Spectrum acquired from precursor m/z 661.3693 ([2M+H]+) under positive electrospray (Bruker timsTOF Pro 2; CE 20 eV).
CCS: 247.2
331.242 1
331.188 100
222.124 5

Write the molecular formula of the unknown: C16H22N6O2. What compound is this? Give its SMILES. CC1Cc2c(C(=O)NCCn3cnnc3C3CC3)n[nH]c2C(C)O1.
